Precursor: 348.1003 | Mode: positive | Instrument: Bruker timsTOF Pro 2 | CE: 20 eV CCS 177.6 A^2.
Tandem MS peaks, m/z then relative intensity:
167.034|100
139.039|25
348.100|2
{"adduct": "[M+H]+", "formula": "C18H18ClNO4", "fragments": "167.034 C8H7O4+; 139.039 C7H7O3+", "smiles": "Cc1occc(=O)c1OCC(=O)N1CCCc2ccc(Cl)c(C)c21", "name": "3-[2-(7-chloro-8-methyl-1,2,3,4-tetrahydroquinolin-1-yl)-2-oxoethoxy]-2-methyl-4H-pyran-4-one"}
